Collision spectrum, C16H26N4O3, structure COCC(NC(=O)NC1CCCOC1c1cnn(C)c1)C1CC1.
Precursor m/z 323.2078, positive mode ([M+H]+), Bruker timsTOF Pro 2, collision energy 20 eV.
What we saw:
67.0545/35 [C5H7+] 99.0806/79 [C6H11O+] 100.0758/24 [C5H10NO+] 116.1076/83 [C6H14NO+] 159.1136/166 [C7H15N2O2+] 165.1031/999 [C9H13N2O+] 182.1294/722 [C9H16N3O+] 225.1350/49 [C10H17N4O2+] 323.2081/101 [C16H27N4O3+]
Collision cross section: 180.3
